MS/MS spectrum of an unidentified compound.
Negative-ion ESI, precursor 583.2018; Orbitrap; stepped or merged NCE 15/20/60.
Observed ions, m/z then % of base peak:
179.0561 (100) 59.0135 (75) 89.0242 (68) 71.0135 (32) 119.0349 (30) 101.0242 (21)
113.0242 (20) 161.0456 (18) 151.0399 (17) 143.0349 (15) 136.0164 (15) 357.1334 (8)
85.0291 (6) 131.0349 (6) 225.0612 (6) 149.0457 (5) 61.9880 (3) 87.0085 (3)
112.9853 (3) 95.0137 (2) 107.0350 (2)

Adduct [M+HCOO]- -> M = 583.2018 - 44.9982 = 538.2036 Da
235 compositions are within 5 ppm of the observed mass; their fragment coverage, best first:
C15H27F5N10O6 +0.1 ppm, 100%
C23H31F5N4O3S -0.2 ppm, 100%
C22H33ClF6N2O4 +0.5 ppm, 100%
C25H29F3N4O6 -0.6 ppm, 100%
C26H34O12 -2.7 ppm, 99%
Coverage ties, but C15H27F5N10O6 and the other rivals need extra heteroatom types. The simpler C26H34O12 is right (-2.7 ppm; RDBE 10).
Observed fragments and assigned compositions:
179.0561 C6H11O6-, loss of C21H24O8
119.0349 C4H7O4-, loss of C23H28O10
113.0242 C5H5O3-, loss of C22H30O11; hexuronic-acid or hexose ring fragment
101.0242 C4H5O3-, loss of C23H30O11
89.0242 C3H5O3-, loss of C24H30O11
71.0135 C3H3O2-, loss of C24H32O12
59.0135 C2H3O2-, loss of C25H32O12; acetate or sugar cross-ring ion
Assign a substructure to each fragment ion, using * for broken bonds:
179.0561 *OC1OC(CO)C(O)C(O)C1O
119.0349 *OC(CO)C(O)C(*)O
101.0242 *C(O)C(O)C(*)CO
71.0135 *C(O)C(*)CO
Hit: Tanegoside (Not validated), C26H34O12, c1(C(OC2OC(CO)C(O)C(O)C2O)C2COC(c3ccc(O)c(OC)c3)C2CO)ccc(O)c(OC)c1
